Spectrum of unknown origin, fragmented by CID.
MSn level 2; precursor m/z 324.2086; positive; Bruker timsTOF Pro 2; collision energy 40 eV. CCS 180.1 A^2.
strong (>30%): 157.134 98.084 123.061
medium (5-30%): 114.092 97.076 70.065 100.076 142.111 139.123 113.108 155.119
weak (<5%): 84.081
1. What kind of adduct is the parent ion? [M+H]+
2. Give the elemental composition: C17H26FN3O2
3. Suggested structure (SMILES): Cc1cc(CNC(=O)CN2CCN(CC(C)O)CC2)ccc1F
